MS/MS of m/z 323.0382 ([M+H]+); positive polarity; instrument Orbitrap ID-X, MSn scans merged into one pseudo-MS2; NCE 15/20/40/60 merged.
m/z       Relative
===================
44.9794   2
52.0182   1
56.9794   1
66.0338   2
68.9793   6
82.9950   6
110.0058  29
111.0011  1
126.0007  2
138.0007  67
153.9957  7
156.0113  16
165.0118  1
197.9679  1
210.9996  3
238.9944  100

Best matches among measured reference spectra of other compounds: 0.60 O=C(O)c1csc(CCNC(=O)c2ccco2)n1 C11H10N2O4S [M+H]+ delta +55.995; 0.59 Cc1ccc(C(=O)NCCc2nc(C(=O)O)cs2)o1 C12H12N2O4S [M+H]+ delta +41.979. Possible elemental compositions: C12H16Cl2N2O2S (-0.1 ppm), C11H10N6O2S2 (+0.8 ppm), C12H9F3O7 (+2.8 ppm); 55 CHNOPSFCl formulas within 5 ppm. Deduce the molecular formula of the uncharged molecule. C11H10N6O2S2. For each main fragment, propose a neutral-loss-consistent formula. 238.9944 C9H7N2O2S2+. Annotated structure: Cn1c(SCC(=O)Nc2ncn[nH]2)nc2ccsc2c1=O.
